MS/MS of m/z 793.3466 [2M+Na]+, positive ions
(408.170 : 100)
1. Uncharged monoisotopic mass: 385.1802
2. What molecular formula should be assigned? C21H24FN3O3
3. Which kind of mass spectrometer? Bruker timsTOF Pro 2
4. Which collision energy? 20 eV
5. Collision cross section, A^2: 281.9
